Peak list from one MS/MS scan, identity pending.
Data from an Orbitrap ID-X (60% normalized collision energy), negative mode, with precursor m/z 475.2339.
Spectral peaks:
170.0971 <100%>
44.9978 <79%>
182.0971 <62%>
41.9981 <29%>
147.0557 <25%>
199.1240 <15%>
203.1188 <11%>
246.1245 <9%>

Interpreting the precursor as [M+HCOO]- gives M = 475.2339 - 44.9982, i.e. 430.2357 Da.
Formula: C26H30N4O2, -2.7 ppm, RDBE 14 (one of 50 candidates at 5 ppm).
Breaking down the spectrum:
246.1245 C13H16N3O2-, loss of C14H15NO2
203.1188 C12H15N2O-, loss of C15H16N2O3
199.1240 C13H15N2-, loss of C14H16N2O4
182.0971 C13H12N-, loss of C14H19N3O4
170.0971 C12H12N-, loss of C15H19N3O4
147.0557 C8H7N2O-, loss of C19H24N2O3
41.9981 CNO-, loss of C26H31N3O3; cyanate
Structure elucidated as NC(=O)C1CCCN(c2ccc(C(=O)N3CCC(c4cc5ccccc5[nH]4)CC3)cc2)C1; its formula is C26H30N4O2.
